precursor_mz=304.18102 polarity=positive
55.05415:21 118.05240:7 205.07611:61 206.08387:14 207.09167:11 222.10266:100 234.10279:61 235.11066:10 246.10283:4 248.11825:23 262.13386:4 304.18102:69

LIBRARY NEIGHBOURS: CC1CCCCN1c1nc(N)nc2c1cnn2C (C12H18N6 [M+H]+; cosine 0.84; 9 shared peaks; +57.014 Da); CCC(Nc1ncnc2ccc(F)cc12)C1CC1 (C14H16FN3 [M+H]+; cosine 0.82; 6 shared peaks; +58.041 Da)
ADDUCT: [M+H]+
FORMULA: C20H21N3
SMILES: CC1CCCCN1c1nc(-c2ccccc2)nc2ccccc12
INSTRUMENT: Orbitrap ID-X
COLLISION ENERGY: 60% (normalized)
